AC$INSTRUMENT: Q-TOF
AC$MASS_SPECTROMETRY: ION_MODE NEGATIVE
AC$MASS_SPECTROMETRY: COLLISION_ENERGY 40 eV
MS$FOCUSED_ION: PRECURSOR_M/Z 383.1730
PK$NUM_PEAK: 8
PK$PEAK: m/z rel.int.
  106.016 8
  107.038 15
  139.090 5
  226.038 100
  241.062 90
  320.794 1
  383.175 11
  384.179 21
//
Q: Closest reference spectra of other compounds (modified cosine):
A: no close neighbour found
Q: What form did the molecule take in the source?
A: [M-H]-
Q: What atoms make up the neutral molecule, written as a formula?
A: C20H24N4O4
Q: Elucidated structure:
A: COc1ccc(Oc2ccc(NC(=O)N3CCN4CCOCC4C3)cn2)cc1
